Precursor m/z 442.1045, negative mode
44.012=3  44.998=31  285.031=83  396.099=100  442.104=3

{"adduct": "[M+HCOO]-", "formula": "C18H18F3N3O2S", "fragments": "396.099 C18H17F3N3O2S-", "name": "N2-CYCLOPENTYL-N4-{[3-(TRIFLUOROMETHYL)PHENYL]METHYL}-1,3-THIAZOLE-2,4-DICARBOXAMIDE", "smiles": "O=C(NCc1cccc(C(F)(F)F)c1)c1csc(C(=O)NC2CCCC2)n1", "instrument": "Orbitrap ID-X", "collision_energy": "NCE 15%"}
